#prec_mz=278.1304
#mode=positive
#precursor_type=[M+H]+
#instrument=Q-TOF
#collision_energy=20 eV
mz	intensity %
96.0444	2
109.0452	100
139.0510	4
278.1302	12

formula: C14H16FN3O2
fragments: 139.0510 C6H7N2O2+; 109.0452 C7H6F+
diagnostic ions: 109.0452 = fluorobenzyl
rdbe: 8
smiles: Cc1cc(CNC(=O)N(C)Cc2ccc(F)cc2)on1
